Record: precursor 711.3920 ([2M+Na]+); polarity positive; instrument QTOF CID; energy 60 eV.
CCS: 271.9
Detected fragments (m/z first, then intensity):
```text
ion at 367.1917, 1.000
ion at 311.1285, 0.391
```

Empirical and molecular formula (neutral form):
C19H25FN4O
Precursor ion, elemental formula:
C38H50F2N8NaO2+
